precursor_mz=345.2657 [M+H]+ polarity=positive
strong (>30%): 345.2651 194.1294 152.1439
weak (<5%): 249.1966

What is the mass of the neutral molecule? 344.2576
Formula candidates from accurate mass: C20H32N4O (+2.4 ppm), C19H37ClN2O (-3.0 ppm), C17H36N4OS (-7.4 ppm); 10 CHNOPSFCl formulas within 10 ppm
Formula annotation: C20H32N4O
Ring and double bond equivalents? 7
Identify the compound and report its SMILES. Cc1cc(C)n(CC(C)CNC(=O)N2CC3CC4CC(C3)CC2C4)n1
Which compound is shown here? N-[3-(3,5-dimethyl-1H-pyrazol-1-yl)-2-methylpropyl]-4-azatricyclo[4.3.1.1,3,8]undecane-4-carboxamide
Instrument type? Bruker timsTOF Pro 2
CE: 20 eV
CCS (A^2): 189.5
